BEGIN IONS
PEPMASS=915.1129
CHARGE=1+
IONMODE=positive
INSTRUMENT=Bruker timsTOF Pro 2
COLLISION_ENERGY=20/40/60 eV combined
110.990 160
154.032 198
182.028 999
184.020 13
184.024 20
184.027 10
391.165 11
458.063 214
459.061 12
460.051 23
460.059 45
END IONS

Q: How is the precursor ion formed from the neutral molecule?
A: [2M+H]+
Q: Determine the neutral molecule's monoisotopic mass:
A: 457.0533
Q: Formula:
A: C18H20ClN3O5S2
Q: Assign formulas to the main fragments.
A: 182.028 C8H8NO2S+, 154.032 C7H8NOS+, 110.990 C5H3OS+
Q: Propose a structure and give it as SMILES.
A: s1cccc1C(=O)N(C)CC(=O)Nc1ccc(Cl)c(S(=O)(=O)N2CCOCC2)c1
